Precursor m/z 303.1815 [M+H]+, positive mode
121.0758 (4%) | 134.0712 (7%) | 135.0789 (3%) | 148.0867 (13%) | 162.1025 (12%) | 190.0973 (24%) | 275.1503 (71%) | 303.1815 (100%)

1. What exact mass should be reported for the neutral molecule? 302.1743
2. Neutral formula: C16H22N4O2
3. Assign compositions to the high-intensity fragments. 275.1503 C14H19N4O2+; 190.0973 C10H12N3O+; 162.1025 C9H12N3+; 148.0867 C8H10N3+; 134.0712 C7H8N3+
4. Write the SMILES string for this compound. c1nc(C2CCC2)cc(N2CCOC(C(=O)NC3CC3)C2)n1
5. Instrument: Orbitrap ID-X
6. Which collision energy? NCE 20/45/60 merged
